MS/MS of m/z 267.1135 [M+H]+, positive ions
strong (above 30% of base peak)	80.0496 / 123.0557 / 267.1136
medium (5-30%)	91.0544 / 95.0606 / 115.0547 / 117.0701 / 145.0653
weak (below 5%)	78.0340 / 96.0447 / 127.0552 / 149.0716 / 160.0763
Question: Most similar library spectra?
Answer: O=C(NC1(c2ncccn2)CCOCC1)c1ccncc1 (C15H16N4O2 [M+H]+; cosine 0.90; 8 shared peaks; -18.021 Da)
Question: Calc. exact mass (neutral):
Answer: 266.1055
Question: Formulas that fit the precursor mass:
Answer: C9H14N8S (0.0 ppm), C7H16FN6O2P (+2.2 ppm), C16H14N2O2 (+2.6 ppm), C15H19ClO2 (-4.3 ppm), C10H16F2N2O4 (-6.0 ppm); 19 CHNOPSFCl formulas within 10 ppm
Question: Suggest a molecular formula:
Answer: C16H14N2O2
Question: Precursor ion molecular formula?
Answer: C16H15N2O2+
Question: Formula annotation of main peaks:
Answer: 123.0557 C6H7N2O+; 95.0606 C5H7N2+; 80.0496 C5H6N+
Question: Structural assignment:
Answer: c1c(C(C)NC(=O)c2ccncc2)oc2ccccc12
Question: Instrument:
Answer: Bruker timsTOF Pro 2
Question: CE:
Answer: 20/40/60 eV combined
Question: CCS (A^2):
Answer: 172.9
